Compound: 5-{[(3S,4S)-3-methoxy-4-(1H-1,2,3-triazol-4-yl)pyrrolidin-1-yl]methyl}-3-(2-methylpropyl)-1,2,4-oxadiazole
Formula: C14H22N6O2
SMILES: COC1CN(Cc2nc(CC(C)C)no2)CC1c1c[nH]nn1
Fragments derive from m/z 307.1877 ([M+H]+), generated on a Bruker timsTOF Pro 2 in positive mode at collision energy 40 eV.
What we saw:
181.1090 (100) <C8H13N4O+> | 121.0771 (36) <C7H9N2+> | 94.0656 (28) <C6H8N+>
122.0844 (25) <C7H10N2+> | 124.0767 (18) <C7H10NO+> | 92.0503 (18) <C6H6N+>
149.0832 (16) <C7H9N4+> | 80.0498 (9) <C5H6N+> | 86.0603 (8) <C4H8NO+>
112.0767 (7) <C6H10NO+> | 95.0610 (6) <C5H7N2+> | 108.0689 (5) <C6H8N2+>
138.0672 (4) <C6H8N3O+> | 109.0526 (3) <C4H5N4+> | 82.0652 (2) <C5H8N+>
78.0344 (2) <C5H4N+>
Ion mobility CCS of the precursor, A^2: 176.2
